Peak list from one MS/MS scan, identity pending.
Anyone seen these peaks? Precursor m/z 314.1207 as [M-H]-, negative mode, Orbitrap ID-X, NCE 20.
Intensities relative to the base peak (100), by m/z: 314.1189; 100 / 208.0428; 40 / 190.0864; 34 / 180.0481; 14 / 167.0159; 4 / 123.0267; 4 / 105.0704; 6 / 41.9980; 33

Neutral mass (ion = [M-H]-): 314.1207 + 1.0073 = 315.1280 Da.
My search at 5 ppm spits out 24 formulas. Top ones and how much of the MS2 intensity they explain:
C15H19F2NO4 -0.8 ppm, 57%
C8H19F2N7O2S -2.9 ppm, 68%
C10H17N7O5 -3.6 ppm, 72%
C18H21NO2S -4.2 ppm, 100%
C9H23FN5O2PS -4.6 ppm, 87%
C18H21NO2S was retained as the molecular formula: -4.2 ppm, RDBE 9, best fragment agreement.
Reading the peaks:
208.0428 C10H10NO2S-, loss of C8H10
190.0864 C11H12NO2-, loss of C7H8S
180.0481 C9H10NOS-, loss of C9H10O
123.0267 C7H7S-, loss of C11H13NO2
105.0704 C8H9-, loss of C10H11NO2S
41.9980 CNO-, loss of C17H20OS; cyanate
Final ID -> CSc1ccc(C(O)CNC(=O)Cc2cccc(C)c2)cc1 | C18H21NO2S
